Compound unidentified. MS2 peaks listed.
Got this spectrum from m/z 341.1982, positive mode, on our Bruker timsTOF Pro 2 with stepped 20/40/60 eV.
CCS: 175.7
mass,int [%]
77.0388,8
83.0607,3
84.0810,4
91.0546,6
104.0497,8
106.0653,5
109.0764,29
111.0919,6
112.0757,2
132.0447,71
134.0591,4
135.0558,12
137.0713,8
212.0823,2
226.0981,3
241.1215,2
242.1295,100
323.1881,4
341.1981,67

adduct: [M+H]+
formula: C19H24N4O2
groups: amide, lactam, benzene ring, pyrazole
smiles: CCc1cc(C(=O)Nc2cccc(CN3CCCCC3=O)c2)n(C)n1
